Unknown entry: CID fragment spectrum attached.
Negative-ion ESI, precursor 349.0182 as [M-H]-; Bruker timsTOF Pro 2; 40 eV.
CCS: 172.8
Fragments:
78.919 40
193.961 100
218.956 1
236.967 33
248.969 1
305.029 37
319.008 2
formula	C15H15BrN2O3
smiles	CC1(C(=O)O)CCN(C(=O)c2cc3ccc(Br)cc3[nH]2)C1
